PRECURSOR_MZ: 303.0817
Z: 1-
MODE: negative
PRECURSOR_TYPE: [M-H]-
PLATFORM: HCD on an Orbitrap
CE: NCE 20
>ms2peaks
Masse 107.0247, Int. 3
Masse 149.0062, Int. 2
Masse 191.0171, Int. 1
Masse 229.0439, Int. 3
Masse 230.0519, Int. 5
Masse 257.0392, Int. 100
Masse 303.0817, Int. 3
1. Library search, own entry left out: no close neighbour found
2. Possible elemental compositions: C11H19ClF2O5 (+0.2 ppm), C15H16N2O3S (+2.7 ppm), C20H13FO2 (-3.2 ppm); 28 CHNOPSFCl formulas within 5 ppm
3. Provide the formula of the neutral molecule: C15H16N2O3S
4. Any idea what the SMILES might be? CCOC(=O)C(Sc1nc(=O)cc(C)[nH]1)c1ccccc1
5. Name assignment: ETHYL 2-[(4-HYDROXY-6-METHYLPYRIMIDIN-2-YL)SULFANYL]-2-PHENYLACETATE
